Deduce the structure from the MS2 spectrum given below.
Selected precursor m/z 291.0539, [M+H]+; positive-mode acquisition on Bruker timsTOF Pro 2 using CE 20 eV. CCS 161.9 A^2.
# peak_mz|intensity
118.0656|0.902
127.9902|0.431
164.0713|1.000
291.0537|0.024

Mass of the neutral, [M+H]+ basis: 291.0539 - 1.0073 = 290.0466 Da
Filtering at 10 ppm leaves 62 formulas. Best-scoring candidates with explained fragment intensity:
C10H12FN2O5P -0.6 ppm, 100%
C14H11ClN2O3 +2.8 ppm, 100%
C13H11N2O4P +3.4 ppm, 100%
C9H12Cl2N6O +5.7 ppm, 100%
Fragment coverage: C14H11ClN2O3 equals C13H11N2O4P. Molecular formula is C14H11ClN2O3 (+2.8 ppm, RDBE 10).
Explaining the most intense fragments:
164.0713 C9H10NO2+, loss of C5H2ClNO
127.9902 C5H3ClNO+, loss of C9H9NO2
118.0656 C8H8N+, loss of C6H4ClNO3
Spectrum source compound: O=C(O)C1CN(C(=O)c2cc(Cl)c[nH]2)c2ccccc21, C14H11ClN2O3.
Heads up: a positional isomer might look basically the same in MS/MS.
